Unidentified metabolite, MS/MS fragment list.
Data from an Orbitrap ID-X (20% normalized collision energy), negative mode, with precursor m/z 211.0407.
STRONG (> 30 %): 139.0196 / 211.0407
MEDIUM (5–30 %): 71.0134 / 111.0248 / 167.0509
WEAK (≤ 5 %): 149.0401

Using [M-H]-, the arithmetic 211.0407 + 1.0073 gives 212.0480 Da for M.
Exam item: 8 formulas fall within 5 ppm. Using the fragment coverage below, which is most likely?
C6H14ClN2O2P -0.8 ppm, 92%
C8H11F3OS -1.4 ppm, 6%
C5H10ClFN4O2 +1.6 ppm, 90%
C10H9FO4 -2.4 ppm, 100%
C13H8O3 +3.0 ppm, 4%
m/z 149.0401 cannot arise from C6H14ClN2O2P, but from C10H9FO4 it is readily C9H6FO-.
Preferred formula C10H9FO4 -- -2.4 ppm, RDBE 6, strongest fragment support.
Peak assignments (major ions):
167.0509 C9H8FO2-, loss of carbon dioxide (CO2)
139.0196 C7H4FO2-, loss of C3H4O2
111.0248 C6H4FO-, loss of C4H4O3
71.0134 C3H3O2-, loss of C7H5FO2
Rough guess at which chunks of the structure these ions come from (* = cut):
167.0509 *C1CC(O)c2cc(F)ccc2O1
139.0196 *Oc1ccc(F)cc1C(*)O
111.0248 *Oc1ccc(F)cc1*
71.0134 *CC(*)C(=O)O
Answer: C10H9FO4, O=C(O)C1CC(O)c2cc(F)ccc2O1
